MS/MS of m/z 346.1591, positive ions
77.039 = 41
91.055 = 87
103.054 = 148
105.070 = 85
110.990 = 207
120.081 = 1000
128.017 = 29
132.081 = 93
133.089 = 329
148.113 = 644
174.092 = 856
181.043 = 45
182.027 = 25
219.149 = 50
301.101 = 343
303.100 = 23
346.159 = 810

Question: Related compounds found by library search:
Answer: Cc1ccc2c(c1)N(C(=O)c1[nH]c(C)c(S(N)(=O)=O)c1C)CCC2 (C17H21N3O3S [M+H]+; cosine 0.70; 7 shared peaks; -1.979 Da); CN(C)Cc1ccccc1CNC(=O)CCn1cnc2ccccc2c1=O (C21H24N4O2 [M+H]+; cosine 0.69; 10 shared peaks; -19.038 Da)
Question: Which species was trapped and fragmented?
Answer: [M+H]+
Question: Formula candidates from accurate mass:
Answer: C13H26F3N3S2 (-0.6 ppm), C18H23N3O2S (+2.1 ppm), C15H21F6NO (-2.6 ppm), C14H23N3O7 (-5.1 ppm), C14H27Cl2F2N3 (-9.2 ppm); 59 CHNOPSFCl formulas within 10 ppm
Question: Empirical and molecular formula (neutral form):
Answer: C18H23N3O2S
Question: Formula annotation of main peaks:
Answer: 301.101 C16H17N2O2S+; 174.092 C11H12NO+; 148.113 C10H14N+; 133.089 C9H11N+; 132.081 C9H10N+; 120.081 C8H10N+; 110.990 C5H3OS+; 103.054 C8H7+
Question: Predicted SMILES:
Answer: N(CCC(=O)NC(CN(C)C)c1ccccc1)C(=O)c1ccsc1
Question: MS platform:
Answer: Bruker timsTOF Pro 2
Question: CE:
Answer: stepped 20/40/60 eV
Question: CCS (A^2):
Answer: 180.8
